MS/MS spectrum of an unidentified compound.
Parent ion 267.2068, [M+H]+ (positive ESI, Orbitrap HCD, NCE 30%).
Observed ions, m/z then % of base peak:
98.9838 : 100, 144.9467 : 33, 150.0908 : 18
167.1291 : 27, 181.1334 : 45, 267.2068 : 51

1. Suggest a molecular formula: C15H26N2O2
2. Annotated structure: O1CC(C(C)C)N=C1C(C)(C)C1=NC(C(C)C)CO1
